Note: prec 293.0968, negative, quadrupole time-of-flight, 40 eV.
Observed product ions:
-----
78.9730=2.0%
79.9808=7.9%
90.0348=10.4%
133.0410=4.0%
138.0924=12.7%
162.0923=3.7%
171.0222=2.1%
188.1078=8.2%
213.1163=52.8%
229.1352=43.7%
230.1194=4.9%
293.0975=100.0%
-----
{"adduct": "[M-H]-", "neutral_mass": "294.1038", "precursor_ion": "C14H17N2O3S-", "formula": "C14H18N2O3S", "groups": "amide, sulfonamide, benzene ring", "smiles": "NS(=O)(=O)c1cccc(NC(=O)C23CCC(CC2)C3)c1", "name": "N-(3-sulfamoylphenyl)bicyclo[2.2.1]heptane-1-carboxamide"}
